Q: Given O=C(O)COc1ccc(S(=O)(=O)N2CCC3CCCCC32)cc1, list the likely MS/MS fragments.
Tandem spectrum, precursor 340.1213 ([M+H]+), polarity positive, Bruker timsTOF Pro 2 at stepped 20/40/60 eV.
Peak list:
{109.0287, 17}
{109.1014, 9} (C8H13+)
{151.0393, 16} (C8H7O3+)
{167.0341, 12}
{215.0017, 100} (C8H7O5S+)
{244.0278, 45} (C9H10NO5S+)
{340.1225, 27} (C16H22NO5S+)
